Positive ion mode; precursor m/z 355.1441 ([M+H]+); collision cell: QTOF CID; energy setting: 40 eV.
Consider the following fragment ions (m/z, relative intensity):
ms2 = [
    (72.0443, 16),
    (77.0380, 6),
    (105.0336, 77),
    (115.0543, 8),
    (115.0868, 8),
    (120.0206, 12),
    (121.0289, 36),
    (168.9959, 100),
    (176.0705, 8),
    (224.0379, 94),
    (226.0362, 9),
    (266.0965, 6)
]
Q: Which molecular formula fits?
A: C15H22N4O4S
Q: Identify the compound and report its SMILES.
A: C=CCNS(=O)(=O)c1cccc(C(=O)NCCNC(=O)N(C)C)c1
